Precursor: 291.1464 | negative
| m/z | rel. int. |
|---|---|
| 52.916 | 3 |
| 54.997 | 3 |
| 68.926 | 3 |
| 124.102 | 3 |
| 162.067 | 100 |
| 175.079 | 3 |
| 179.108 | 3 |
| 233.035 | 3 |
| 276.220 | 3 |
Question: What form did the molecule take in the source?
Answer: [M-H]-
Question: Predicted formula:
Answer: C14H20N4O3
Question: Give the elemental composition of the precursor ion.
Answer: C14H19N4O3-
Question: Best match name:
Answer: 1-[3-(furan-2-yl)-1-methyl-1H-pyrazol-5-yl]-3-(1-methoxybutan-2-yl)urea
Question: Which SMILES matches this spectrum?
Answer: CCC(COC)NC(=O)Nc1cc(-c2ccco2)nn1C
Question: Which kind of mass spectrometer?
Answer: Bruker timsTOF Pro 2
Question: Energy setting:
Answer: 20 eV
Question: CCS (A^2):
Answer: 186.2
